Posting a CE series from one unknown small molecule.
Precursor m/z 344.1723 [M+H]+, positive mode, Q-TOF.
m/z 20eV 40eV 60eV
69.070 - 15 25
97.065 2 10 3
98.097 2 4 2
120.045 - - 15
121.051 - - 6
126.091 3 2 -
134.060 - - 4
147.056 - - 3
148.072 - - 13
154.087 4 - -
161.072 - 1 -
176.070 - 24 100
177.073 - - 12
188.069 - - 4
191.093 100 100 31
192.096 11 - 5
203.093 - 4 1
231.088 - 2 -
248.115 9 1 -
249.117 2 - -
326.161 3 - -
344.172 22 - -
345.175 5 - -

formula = C17H21N5O3
smiles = COc1ccccc1-c1nnc(NC(=O)CNC(=O)C2CCCC2)[nH]1
